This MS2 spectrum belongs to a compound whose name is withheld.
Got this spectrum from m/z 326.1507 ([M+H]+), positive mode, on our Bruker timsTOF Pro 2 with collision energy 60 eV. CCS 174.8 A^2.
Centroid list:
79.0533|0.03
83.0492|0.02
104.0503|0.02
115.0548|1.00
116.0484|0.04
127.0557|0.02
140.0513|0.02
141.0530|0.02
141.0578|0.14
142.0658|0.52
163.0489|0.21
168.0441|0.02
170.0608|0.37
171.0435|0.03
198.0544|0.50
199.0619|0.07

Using [M+H]+, the arithmetic 326.1507 - 1.0073 gives 325.1434 Da for M.
With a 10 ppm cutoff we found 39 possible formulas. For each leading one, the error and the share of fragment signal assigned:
C18H19N3O3 +2.4 ppm, 100%
C11H16FN9O2 +7.1 ppm, 98%
C13H17F2N7O -8.7 ppm, 98%
C18H19N3O3 was retained as the molecular formula: +2.4 ppm, RDBE 11, best fragment agreement.
Observed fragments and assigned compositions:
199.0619 C12H9NO2+, loss of C6H11N2O
198.0544 C12H8NO2+, loss of C6H12N2O
170.0608 C11H8NO+, loss of C7H12N2O2
163.0489 C8H7N2O2+, loss of C10H13NO
142.0658 C10H8N+, loss of C8H12N2O3
141.0578 C10H7N+, loss of C8H13N2O3
79.0533 C6H7+, loss of C12H13N3O3
Result: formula C18H19N3O3, SMILES NC(=O)CC1CCN(C(=O)c2ncccc2Oc2ccccc2)C1
